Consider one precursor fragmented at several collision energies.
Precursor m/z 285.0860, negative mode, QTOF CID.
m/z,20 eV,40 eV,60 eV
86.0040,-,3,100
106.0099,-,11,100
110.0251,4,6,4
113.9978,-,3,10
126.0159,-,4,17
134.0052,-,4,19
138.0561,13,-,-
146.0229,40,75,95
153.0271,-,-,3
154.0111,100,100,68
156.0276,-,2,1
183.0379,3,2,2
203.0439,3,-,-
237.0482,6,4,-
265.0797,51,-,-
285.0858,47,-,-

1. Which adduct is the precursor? [M-H]-
2. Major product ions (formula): 265.0797 C13H11F2N2O2-, 154.0111 C7H2F2NO-, 146.0229 C6H3F3N-, 138.0561 C7H8NO2-, 134.0052 C7HFNO-, 126.0159 C6H2F2N-, 106.0099 C6HFN-
3. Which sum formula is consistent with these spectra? C13H13F3N2O2
4. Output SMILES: O=C(CNC(=O)C1CCC1)Nc1ccc(F)c(F)c1F
